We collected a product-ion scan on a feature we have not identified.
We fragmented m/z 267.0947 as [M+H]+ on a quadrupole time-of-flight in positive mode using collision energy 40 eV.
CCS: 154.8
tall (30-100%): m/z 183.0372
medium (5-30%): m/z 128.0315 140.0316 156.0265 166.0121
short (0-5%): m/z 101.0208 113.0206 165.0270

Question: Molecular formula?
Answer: C13H12F2N2O2
Question: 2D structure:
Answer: O=c1c2cc(F)c(F)cc2ncn1CC1(O)CCC1
